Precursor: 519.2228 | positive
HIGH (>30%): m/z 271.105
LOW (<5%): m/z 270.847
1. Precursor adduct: [2M+Na]+
2. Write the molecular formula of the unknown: C13H16N2O3
3. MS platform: Bruker timsTOF Pro 2
4. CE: stepped 20/40/60 eV
5. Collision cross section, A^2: 227.6
